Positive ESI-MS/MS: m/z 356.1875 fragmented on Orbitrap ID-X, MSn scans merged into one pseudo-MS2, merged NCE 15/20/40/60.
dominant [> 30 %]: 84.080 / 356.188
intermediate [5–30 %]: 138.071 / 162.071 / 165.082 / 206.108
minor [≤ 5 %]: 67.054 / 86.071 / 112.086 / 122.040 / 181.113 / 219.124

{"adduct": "[M+H]+", "formula": "C19H22FN5O", "smiles": "N#CC1C(=O)NC(N2CCN(c3ccccc3F)CC2)=NC12CCCC2"}
